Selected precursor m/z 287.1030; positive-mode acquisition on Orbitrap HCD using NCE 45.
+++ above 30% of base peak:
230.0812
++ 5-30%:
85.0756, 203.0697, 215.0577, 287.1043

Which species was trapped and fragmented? [M+H-H2O]+
Molecule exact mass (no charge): 304.1059
Formula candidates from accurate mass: C15H16N2O5 (+1.2 ppm), C12H23ClF2O2S (-4.1 ppm), C13H21O6P (-4.2 ppm); 27 CHNOPSFCl formulas within 5 ppm
So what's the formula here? C15H16N2O5
Fragment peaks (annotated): 215.0577 C12H9NO3+
Deduced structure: COc1ccc(C(C)=O)c(Oc2cc(=O)n(C)c(=O)n2C)c1
